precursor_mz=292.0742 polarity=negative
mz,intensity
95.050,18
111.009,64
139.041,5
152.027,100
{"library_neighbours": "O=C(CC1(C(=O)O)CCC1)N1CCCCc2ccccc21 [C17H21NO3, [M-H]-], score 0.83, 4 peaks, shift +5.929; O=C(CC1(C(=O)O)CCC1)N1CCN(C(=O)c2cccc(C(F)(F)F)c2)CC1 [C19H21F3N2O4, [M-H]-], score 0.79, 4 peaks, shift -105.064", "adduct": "[M-H]-", "neutral_mass": "293.0819", "formula": "C15H16ClNO3", "precursor_ion": "C15H15ClNO3-", "fragments": "152.027 C8H7ClN-; 139.041 C7H7O3-; 111.009 C5H3O3-; 95.050 C6H7O-", "smiles": "C(=O)(CC1(C(=O)O)CCC1)N1CCc2ccc(Cl)cc21", "instrument": "Bruker timsTOF Pro 2", "collision_energy": "40 eV", "ccs": "179.8"}
